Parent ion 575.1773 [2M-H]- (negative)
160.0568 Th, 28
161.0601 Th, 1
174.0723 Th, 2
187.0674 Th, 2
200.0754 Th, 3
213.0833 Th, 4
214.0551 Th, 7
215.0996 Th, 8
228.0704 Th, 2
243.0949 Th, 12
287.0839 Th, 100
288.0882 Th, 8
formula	C15H13FN2O3
smiles	c1cc(F)cc2nc(C)cc(C(=O)NC3(C(=O)O)CC3)c12
name	1-(7-fluoro-2-methylquinoline-4-amido)cyclopropane-1-carboxylic acid
instrument	Bruker timsTOF Pro 2
collision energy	40 eV
ccs	232.4
